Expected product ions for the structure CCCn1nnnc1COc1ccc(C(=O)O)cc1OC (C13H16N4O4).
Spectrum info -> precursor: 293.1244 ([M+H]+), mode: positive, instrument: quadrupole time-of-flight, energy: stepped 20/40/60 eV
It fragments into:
181.0502(1.00) (C9H9O4+);166.0265(0.96);165.0187(0.77) (C8H5O4+);85.0515(0.68) (C2H5N4+);208.0609(0.64);293.1251(0.44) (C13H17N4O4+);168.0420(0.43);151.0394(0.34) (C8H7O3+);164.0710(0.27);250.1081(0.26);153.0190(0.23);122.0368(0.18) (C5H4N3O+);137.0601(0.17) (C8H9O2+);169.0494(0.15) (C8H9O4+);153.0547(0.13) (C8H9O3+);149.0240(0.13) (C8H5O3+)
